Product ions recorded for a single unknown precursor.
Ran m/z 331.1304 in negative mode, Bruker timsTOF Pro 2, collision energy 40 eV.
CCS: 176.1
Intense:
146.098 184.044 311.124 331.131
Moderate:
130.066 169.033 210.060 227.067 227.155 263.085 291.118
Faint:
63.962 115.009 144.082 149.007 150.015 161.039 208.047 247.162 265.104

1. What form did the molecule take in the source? [M-H]-
2. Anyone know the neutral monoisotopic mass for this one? 332.1370
3. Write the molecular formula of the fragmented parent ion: C15H21F2N2O2S-
4. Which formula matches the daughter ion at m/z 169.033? C8H9O2S-
5. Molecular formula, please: C15H22F2N2O2S
6. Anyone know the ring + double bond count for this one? 5
7. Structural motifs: tertiary amine; sulfonamide; benzene ring; piperidine
8. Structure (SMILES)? CCc1ccccc1S(=O)(=O)NC1CCN(CC(F)F)CC1
